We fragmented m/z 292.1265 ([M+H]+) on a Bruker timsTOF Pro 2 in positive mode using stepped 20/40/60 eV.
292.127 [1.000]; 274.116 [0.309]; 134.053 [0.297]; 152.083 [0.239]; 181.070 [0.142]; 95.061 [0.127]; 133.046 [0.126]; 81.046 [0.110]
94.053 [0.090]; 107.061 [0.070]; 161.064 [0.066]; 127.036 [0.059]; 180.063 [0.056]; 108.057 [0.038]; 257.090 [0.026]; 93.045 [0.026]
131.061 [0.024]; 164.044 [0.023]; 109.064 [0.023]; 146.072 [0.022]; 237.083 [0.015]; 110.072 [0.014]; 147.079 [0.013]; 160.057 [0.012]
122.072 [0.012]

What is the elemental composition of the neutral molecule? C15H15F2N3O
Assign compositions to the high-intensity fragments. 274.116 C15H14F2N3+, 181.070 C10H9F2N+, 152.083 C7H10N3O+, 127.036 C7H5F2+, 94.053 C5H6N2+
Top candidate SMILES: OC1CC(c2cc(F)ccc2F)N(Cc2ncccn2)C1
